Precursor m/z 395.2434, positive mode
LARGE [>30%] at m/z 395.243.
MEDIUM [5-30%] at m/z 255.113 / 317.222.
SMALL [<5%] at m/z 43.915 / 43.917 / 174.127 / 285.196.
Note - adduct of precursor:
[M+H]+
Top-ranked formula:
C23H30N4O2
Annotate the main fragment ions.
255.113 C15H15N2O2+
Contained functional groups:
amide, phenol, tertiary amine, benzene ring, pyridine, piperidine, pyrrolidine
SMILES:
O=C(C1CCN(c2ccc3cccc(O)c3n2)CC1)N1CCC(N2CCCC2)C1
Instrument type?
Orbitrap ID-X
Energy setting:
NCE 20%
